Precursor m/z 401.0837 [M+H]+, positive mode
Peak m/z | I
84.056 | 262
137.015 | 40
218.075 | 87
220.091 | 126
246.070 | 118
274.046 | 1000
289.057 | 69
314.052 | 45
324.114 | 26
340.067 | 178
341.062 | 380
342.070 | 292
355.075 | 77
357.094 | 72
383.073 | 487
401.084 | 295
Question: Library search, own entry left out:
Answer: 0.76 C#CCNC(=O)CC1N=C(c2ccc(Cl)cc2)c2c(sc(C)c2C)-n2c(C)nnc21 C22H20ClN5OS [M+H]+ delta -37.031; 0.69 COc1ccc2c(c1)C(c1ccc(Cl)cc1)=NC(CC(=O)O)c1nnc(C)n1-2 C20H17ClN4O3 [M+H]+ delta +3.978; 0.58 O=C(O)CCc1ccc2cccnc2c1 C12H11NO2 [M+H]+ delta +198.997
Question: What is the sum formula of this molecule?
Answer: C19H17ClN4O2S
Question: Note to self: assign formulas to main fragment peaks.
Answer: 383.073 C19H16ClN4OS+, 341.062 C17H14ClN4S+, 340.067 C18H15ClN3S+, 274.046 C15H13ClNS+, 84.056 C3H6N3+
Question: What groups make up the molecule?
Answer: carboxylic acid; benzene ring; thiophene; aryl chloride
Question: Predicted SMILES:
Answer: c12nnc(C)n1-c1sc(C)c(C)c1C(c1ccc(Cl)cc1)=NC2CC(=O)O
Question: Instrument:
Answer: Orbitrap ID-X
Question: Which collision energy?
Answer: NCE 30
